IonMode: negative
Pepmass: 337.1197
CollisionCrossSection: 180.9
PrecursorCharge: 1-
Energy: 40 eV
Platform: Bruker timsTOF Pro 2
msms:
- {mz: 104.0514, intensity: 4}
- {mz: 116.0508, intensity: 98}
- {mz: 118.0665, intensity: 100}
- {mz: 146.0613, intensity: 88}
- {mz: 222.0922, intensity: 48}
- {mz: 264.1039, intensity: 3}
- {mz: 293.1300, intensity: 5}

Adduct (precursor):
[M-H]-
So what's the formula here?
C19H18N2O4
Give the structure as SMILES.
CC(=O)NCc1ccc(C(=O)N2CCc3cc(C(=O)O)ccc32)cc1
